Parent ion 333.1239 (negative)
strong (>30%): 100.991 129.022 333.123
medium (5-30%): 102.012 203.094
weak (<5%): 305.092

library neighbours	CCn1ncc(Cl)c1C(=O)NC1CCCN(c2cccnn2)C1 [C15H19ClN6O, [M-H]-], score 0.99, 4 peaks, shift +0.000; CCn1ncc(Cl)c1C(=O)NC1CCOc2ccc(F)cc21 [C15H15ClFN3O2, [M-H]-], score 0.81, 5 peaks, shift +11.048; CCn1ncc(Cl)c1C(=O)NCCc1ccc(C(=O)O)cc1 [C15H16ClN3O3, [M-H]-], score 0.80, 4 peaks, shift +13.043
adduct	[M-H]-
formula	C15H19ClN6O
precursor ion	C15H18ClN6O-
fragments	203.094 C10H11N4O-; 129.022 C5H6ClN2-; 100.991 C3H2ClN2-
smiles	C1CCN(c2cccnn2)C1CNC(=O)c1c(Cl)cnn1CC
instrument	Bruker timsTOF Pro 2
collision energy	20 eV
ccs	179.7
